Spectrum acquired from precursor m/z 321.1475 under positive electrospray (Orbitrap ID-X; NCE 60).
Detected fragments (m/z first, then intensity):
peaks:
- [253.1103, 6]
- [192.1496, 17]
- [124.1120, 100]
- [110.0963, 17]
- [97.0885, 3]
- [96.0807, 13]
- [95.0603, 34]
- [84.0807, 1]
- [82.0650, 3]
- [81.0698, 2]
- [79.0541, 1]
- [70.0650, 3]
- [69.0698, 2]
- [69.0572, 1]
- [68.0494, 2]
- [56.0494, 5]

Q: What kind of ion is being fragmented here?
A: [M+H]+
Q: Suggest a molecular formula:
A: C16H21ClN4O
Q: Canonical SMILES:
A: Clc1cnccc1OCC1CCN(CCn2cccn2)CC1
